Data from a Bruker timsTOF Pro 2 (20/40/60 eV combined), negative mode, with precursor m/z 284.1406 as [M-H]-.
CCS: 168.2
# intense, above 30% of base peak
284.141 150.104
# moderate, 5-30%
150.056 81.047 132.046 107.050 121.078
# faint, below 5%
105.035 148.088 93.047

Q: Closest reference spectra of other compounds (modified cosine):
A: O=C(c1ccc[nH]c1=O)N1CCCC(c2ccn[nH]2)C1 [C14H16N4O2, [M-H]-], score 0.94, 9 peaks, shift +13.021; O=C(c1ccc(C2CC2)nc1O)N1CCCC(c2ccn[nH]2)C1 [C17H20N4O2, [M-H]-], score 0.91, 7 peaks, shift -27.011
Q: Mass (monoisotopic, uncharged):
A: 285.1477
Q: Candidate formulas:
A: C16H19N3O2 (+0.5 ppm), C9H16FN9O (+5.9 ppm), C8H24ClN7S (-8.3 ppm), C11H25FNO4P (-9.3 ppm); 23 CHNOPSFCl formulas within 10 ppm
Q: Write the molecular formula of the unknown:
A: C16H19N3O2
Q: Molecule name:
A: 5-methyl-2-[3-(1H-pyrazol-5-yl)piperidine-1-carbonyl]phenol
Q: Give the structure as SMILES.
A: Cc1ccc(C(=O)N2CCCC(c3ccn[nH]3)C2)c(O)c1
